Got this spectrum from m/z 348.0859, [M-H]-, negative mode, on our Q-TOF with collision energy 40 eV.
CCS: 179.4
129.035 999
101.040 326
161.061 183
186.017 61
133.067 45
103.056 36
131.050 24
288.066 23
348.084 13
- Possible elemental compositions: C9H16F4N5O3P (+1.4 ppm), C18H14F3NO3 (+1.7 ppm), C16H13F6NO (+8.7 ppm); 94 CHNOPSFCl formulas within 10 ppm
- Neutral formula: C18H14F3NO3
- PRECURSOR_FORMULA: C18H13F3NO3-
- Major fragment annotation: 186.017 C8H3F3NO-, 161.061 C10H9O2-, 129.035 C9H5O-, 101.040 C8H5-
- Can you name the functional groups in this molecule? amide; methoxy; benzene ring; furan; trifluoromethyl
- What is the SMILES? COCc1c(C(=O)Nc2ccc(C(F)(F)F)cc2)oc2ccccc12
- Title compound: 3-(methoxymethyl)-N-[4-(trifluoromethyl)phenyl]-1-benzofuran-2-carboxamide
